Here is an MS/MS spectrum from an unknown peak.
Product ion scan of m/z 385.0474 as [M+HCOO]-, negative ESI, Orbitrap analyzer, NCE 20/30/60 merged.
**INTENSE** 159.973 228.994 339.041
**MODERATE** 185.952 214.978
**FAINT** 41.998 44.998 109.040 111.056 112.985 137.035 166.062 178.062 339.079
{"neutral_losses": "CH2O2 (formic acid from the adduct) to 339.041", "formula": "C14H14Cl2N4O2", "smiles": "Cc1noc(C2CN(CC(=O)Nc3ccc(Cl)c(Cl)c3)C2)n1"}
